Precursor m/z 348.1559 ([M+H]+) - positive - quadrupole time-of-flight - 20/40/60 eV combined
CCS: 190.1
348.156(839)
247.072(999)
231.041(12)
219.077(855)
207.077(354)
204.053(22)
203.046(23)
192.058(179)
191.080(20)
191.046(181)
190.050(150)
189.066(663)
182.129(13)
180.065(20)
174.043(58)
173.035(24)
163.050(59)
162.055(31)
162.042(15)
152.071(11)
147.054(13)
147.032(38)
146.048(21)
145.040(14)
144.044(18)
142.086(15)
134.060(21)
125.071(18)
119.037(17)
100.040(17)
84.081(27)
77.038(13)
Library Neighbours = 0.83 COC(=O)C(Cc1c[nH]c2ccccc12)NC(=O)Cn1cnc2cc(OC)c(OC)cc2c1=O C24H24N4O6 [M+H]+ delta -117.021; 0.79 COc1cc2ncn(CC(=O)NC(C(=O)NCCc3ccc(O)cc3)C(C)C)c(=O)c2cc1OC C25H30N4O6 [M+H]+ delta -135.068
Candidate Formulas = C16H27FNO2PS (+0.6 ppm), C17H21N3O5 (+1.4 ppm), C17H21F4NO2 (-6.4 ppm), C13H22F5N3S (+9.1 ppm), C20H23F2NS (-9.5 ppm); 61 CHNOPSFCl formulas within 10 ppm
Formula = C17H21N3O5
Fragments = 247.072 C12H11N2O4+, 219.077 C11H11N2O3+, 207.077 C10H11N2O3+, 191.046 C9H7N2O3+, 190.050 C10H8NO3+, 189.066 C10H9N2O2+, 174.043 C9H6N2O2+, 163.050 C8H7N2O2+
Smiles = COc1cc2ncn(CC(=O)NCC3CCCO3)c(=O)c2cc1OC
Name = 2-(6,7-dimethoxy-4-oxo-3,4-dihydroquinazolin-3-yl)-N-[(oxolan-2-yl)methyl]acetamide
